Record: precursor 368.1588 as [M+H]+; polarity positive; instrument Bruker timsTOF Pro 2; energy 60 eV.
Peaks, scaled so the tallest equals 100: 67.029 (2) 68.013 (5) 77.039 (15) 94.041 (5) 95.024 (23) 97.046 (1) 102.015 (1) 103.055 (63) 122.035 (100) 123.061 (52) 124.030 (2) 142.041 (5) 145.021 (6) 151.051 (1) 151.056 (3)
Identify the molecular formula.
C18H20F3N3O2
Inferred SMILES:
CC(C)Cn1ncc(C(=O)NC2c3cccc(F)c3OC2C)c1C(F)F
